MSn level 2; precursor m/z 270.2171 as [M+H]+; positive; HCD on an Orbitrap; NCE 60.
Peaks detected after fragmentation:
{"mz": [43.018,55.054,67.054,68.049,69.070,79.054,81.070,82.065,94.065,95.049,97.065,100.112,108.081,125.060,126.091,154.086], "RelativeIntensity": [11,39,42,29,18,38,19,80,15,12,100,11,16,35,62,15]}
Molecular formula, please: C14H27N3O2. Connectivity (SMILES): CCC(N)(CC)CNC(=O)C12CNCC1CCOC2.
